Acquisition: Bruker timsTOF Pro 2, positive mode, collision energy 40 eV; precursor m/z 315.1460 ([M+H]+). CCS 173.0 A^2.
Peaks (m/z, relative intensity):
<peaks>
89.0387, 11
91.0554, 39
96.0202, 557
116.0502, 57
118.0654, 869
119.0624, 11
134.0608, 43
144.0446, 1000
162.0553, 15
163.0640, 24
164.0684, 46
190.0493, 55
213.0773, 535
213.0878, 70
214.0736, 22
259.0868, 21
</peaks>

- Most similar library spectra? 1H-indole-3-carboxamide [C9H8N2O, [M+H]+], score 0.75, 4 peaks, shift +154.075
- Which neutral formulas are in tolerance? C16H18N4O3 (+2.7 ppm), C12H26O7S (-3.8 ppm), C11H24FN2O5P (-6.2 ppm); 40 CHNOPSFCl formulas within 10 ppm
- Based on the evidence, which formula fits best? C16H18N4O3
- Annotated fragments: 213.0773 C11H9N4O+, 144.0446 C9H6NO+, 118.0654 C8H8N+, 116.0502 C8H6N+, 96.0202 C3H2N3O+
- Give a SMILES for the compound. O=C(c1ncn(C(C)(C)C)n1)N1CC(C(=O)O)c2ccccc21
